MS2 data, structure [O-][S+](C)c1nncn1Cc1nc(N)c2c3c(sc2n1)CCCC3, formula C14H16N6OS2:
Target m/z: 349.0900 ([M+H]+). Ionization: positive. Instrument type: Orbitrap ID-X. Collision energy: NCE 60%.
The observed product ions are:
tall, 30-100%: 160.022 / 201.048 [C11H9N2S+] / 218.075 [C11H12N3S+] | medium, 5-30%: 59.060 / 116.050 / 133.011 / 143.061 / 163.033 / 176.053 / 177.048 / 189.048 [C10H9N2S+] / 190.044 [C9H8N3S+] / 191.064 [C10H11N2S+] / 203.051 | short, 0-5%: 42.034 / 174.038 [C10H8NS+]
